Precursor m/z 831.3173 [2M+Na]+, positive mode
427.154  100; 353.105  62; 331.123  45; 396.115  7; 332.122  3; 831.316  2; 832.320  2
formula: C18H24N6O3S
instrument: Bruker timsTOF Pro 2
collision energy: stepped 20/40/60 eV
ccs: 272.8
